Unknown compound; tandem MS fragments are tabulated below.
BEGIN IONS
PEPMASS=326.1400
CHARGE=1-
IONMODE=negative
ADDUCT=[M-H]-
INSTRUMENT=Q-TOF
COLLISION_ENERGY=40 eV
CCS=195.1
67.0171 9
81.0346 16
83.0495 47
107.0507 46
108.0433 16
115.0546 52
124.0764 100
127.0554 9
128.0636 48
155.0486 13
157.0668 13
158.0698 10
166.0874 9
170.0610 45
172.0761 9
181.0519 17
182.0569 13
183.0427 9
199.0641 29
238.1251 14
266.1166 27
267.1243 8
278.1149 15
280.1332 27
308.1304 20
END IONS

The [M-H]- assignment implies a neutral mass of 326.1400 + 1.0073 = 327.1473 Da.
Neutral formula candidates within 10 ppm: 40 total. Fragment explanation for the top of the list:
C19H21NO4 +0.7 ppm, 97%
C13H22N5O3P +3.8 ppm, 97%
C12H18FN7O3 +5.4 ppm, 94%
C17H18FN5O -6.9 ppm, 96%
Candidate C19H21NO4 preferred (+0.7 ppm, RDBE 10); candidates such as C13H22N5O3P achieve the same coverage only with more heteroatom kinds.
Peak-by-peak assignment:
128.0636 C10H8-, loss of C9H12NO4
124.0764 C7H10NO-, loss of C12H10O3
115.0546 C9H7-, loss of C10H13NO4
107.0507 C7H7O-, loss of C12H13NO3
83.0495 C5H7O-, loss of C14H13NO3
The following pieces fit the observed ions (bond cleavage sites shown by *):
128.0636 *CC1(*)Cc2ccccc2C1
124.0764 *NC(C)c1ccc(C)o1
115.0546 *C1(*)Cc2ccccc2C1
107.0507 *C(C)c1ccc(C)o1
The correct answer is 2-({[1-(5-methylfuran-2-yl)ethyl]carbamoyl}methyl)-2,3-dihydro-1H-indene-2-carboxylic acid, C19H21NO4, SMILES Cc1ccc(C(C)NC(=O)CC2(C(=O)O)Cc3ccccc3C2)o1.
